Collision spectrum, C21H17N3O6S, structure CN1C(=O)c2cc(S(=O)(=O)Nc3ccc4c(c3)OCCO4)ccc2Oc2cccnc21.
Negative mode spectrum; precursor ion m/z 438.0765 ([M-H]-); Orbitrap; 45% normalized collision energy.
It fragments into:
410.045;1.00 C19H12N3O6S-
382.050;0.36 C18H12N3O5S-
289.028;0.31 C13H9N2O4S-
225.066;0.22 C13H9N2O2-
318.088;0.12
408.066;0.08 C20H14N3O5S-
438.076;0.08 C21H16N3O6S-
319.072;0.07
291.077;0.06
346.082;0.03
126.995;0.02
